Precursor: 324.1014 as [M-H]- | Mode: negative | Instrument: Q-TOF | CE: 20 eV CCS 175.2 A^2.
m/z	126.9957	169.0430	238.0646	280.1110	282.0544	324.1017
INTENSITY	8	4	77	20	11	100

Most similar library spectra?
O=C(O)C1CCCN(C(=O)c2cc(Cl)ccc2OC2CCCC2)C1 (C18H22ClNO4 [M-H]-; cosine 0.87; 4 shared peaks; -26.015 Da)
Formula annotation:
C16H20ClNO4
Moieties:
carboxylic acid, amide, benzene ring, piperidine, aryl chloride
Report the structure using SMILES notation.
CC(C)Oc1ccc(Cl)cc1C(=O)N1CCCC(C(=O)O)C1
